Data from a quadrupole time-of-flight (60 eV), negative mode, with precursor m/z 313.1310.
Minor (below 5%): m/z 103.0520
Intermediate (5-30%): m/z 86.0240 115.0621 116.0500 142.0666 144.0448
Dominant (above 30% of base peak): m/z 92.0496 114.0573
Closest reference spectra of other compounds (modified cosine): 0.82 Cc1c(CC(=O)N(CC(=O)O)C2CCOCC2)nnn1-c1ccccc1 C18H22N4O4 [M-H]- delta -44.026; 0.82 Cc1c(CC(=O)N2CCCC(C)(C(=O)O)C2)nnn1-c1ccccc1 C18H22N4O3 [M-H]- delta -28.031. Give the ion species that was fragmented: [M-H]-. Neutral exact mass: 314.1379. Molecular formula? C16H18N4O3. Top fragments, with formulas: 114.0573 C5H8NO2-; 92.0496 C6H6N-; 86.0240 C3H4NO2-. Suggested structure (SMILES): Cc1c(CC(=O)N(CC(=O)O)C2CC2)nnn1-c1ccccc1.
